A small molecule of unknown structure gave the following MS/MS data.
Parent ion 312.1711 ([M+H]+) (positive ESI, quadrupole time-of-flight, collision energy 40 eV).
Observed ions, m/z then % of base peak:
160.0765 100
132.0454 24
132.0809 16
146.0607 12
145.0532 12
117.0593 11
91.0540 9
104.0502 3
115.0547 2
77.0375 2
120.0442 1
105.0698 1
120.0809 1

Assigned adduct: [M+H]+. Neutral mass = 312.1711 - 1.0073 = 311.1638 Da.
Taking C18H21N3O2 from the 25 candidates at 10 ppm (+1.4 ppm error, RDBE 10).
Observed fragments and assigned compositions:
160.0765 C10H10NO+, loss of C8H12N2O
146.0607 C9H8NO+, loss of C9H14N2O
145.0532 C9H7NO+, loss of C9H15N2O
132.0809 C9H10N+, loss of C9H12N2O2
132.0454 C8H6NO+, loss of C10H16N2O
117.0593 C8H7N+, loss of C10H15N2O2
91.0540 C7H7+, loss of C11H15N3O2
Substructure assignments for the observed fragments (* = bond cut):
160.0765 *CC(=O)N(CC)c1ccccc1
146.0607 *C(=O)N(CC)c1ccccc1
132.0454 *c1cccc(C)c1C(N)=O
117.0593 *CNc1cccc(C)c1*
Spectrum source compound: CCN(C(=O)CNc1cccc(C)c1C(N)=O)c1ccccc1, C18H21N3O2.
